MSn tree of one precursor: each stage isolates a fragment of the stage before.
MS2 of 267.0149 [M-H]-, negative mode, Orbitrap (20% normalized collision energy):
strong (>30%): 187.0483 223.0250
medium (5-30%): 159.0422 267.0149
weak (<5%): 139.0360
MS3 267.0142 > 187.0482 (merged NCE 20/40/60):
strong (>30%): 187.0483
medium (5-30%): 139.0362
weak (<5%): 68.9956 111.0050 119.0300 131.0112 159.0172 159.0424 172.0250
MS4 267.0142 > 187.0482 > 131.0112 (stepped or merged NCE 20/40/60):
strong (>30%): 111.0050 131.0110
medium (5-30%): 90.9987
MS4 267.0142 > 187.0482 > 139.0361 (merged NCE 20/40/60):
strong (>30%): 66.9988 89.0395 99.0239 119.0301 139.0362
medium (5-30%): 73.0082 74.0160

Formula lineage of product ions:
C9H7ClF3N2O2- -(CHClO2)-> C8H6F3N2- -(C2H4N2)-> C6H2F3-
C9H7ClF3N2O2- -(CHClO2)-> C8H6F3N2- -(FHN2)-> C8H5F2-
formula	C9H8ClF3N2O2
smiles	O=C(O)Cn1nc(C(F)(F)F)c(Cl)c1C1CC1
